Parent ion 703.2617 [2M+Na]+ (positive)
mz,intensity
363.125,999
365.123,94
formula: C18H20N4OS
precursor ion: C36H40N8NaO2S2+
instrument: Bruker timsTOF Pro 2
collision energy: stepped 20/40/60 eV
ccs: 252.4
